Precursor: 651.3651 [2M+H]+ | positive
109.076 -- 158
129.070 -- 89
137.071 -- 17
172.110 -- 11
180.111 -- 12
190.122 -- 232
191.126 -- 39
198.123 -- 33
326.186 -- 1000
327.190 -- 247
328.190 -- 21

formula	C19H23N3O2
fragments	326.186 C19H24N3O2+, 190.122 C12H16NO+, 109.076 C6H9N2+
smiles	Cc1n[nH]c(C)c1CC(=O)N1CCOC2(CCc3ccccc32)C1
name	1-{2,3-dihydrospiro[indene-1,2'-morpholin]-4'-yl}-2-(3,5-dimethyl-1H-pyrazol-4-yl)ethan-1-one
instrument	Bruker timsTOF Pro 2
collision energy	60 eV
ccs	266.2
